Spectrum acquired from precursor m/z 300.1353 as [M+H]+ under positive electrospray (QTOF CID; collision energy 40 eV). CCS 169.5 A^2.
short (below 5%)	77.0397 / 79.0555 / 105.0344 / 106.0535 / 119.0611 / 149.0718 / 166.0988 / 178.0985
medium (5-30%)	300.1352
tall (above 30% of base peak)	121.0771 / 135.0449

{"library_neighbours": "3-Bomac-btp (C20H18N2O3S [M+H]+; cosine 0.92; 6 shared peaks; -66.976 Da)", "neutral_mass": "299.1270", "formula": "C16H17N3O3", "precursor_ion": "C16H18N3O3+", "rdbe": "10", "smiles": "O=C(NCc1cccc2c1OCO2)C1CCn2ccnc2C1"}
